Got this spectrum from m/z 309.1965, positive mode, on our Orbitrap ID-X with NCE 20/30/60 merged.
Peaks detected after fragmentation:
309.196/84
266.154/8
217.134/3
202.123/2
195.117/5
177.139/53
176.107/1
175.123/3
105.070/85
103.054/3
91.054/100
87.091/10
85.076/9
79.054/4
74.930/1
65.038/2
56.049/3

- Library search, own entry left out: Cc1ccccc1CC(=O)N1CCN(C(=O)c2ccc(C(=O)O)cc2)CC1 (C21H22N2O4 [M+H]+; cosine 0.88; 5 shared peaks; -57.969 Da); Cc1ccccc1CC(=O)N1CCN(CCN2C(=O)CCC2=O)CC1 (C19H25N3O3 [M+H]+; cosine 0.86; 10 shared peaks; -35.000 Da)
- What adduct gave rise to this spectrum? [M+H]+
- What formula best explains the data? C20H24N2O
- Candidate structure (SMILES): CC(C(=O)N1CCN(Cc2ccccc2)CC1)c1ccccc1
